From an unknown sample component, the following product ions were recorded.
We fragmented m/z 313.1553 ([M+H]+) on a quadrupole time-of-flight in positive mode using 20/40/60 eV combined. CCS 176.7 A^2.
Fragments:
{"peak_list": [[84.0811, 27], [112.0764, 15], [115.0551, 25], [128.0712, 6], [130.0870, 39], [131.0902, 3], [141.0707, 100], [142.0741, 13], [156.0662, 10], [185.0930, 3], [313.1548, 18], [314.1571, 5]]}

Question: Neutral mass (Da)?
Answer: 312.1474
Question: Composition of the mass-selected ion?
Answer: C18H21N2O3+
Question: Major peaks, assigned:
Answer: 141.0707 C11H9+, 130.0870 C6H12NO2+, 84.0811 C5H10N+
Question: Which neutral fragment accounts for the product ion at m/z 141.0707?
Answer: C7H12N2O3
Question: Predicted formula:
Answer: C18H20N2O3
Question: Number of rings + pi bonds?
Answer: 10
Question: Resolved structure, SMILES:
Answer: c1c(CNC(=O)N2CCC(C)(C(=O)O)C2)ccc2ccccc12
